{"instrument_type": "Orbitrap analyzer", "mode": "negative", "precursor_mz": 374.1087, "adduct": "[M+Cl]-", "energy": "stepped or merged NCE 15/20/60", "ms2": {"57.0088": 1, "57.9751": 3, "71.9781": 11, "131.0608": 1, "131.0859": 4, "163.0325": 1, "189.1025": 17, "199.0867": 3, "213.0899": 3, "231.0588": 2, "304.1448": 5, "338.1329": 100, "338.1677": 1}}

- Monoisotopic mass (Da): 339.1405
- Formula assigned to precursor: C19H21ClN3OS-
- Write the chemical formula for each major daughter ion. 338.1329 C19H20N3OS-; 189.1025 C11H13N2O-; 71.9781 CN2S-
- Peak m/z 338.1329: C19H20N3OS-
- What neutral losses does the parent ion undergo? ClH (hydrogen chloride) to 338.1329
- Give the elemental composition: C19H21N3OS
- Count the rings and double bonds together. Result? 11
- Groups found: amide, benzene ring
- Write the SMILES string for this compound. Cc1ccc(C2CC2C(=O)NNC(=S)NCc2ccccc2)cc1
